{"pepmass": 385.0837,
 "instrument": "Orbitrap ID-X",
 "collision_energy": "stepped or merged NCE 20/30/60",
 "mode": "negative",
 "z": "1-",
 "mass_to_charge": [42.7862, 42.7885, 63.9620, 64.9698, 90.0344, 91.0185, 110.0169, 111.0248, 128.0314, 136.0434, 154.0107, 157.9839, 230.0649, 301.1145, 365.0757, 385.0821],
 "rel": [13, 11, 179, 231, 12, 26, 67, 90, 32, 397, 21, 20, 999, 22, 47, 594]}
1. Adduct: [M-H]-
2. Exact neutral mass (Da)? 386.0912
3. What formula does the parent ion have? C17H16F3N2O3S-
4. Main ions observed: 136.0434 C4H10NO2S-; 128.0314 C6H4F2N-; 64.9698 HO2S-; 63.9620 O2S-
5. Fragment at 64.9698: HO2S-
6. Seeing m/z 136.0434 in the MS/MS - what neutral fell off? C13H6F3NO
7. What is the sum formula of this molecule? C17H17F3N2O3S
8. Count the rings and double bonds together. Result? 9
9. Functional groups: amide; sulfonamide; benzene ring; aryl fluoride
10. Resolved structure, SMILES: CCC(C)NS(=O)(=O)c1ccc(F)c(C(=O)Nc2ccc(F)c(F)c2)c1
